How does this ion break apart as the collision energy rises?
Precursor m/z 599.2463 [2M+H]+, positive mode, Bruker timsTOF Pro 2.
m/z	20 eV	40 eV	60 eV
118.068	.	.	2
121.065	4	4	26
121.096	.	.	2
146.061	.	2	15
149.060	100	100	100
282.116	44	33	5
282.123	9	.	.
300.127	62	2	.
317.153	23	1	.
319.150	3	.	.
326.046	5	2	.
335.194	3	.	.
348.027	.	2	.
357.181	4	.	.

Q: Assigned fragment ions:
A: 300.127 C14H22NO4S+; 282.116 C14H20NO3S+; 149.060 C9H9O2+; 146.061 C9H8NO+; 121.065 C8H9O+
Q: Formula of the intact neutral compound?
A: C14H21NO4S
Q: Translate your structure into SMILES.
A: Cc1cc(CNS(=O)(=O)CC(C)(C)C)ccc1C(=O)O
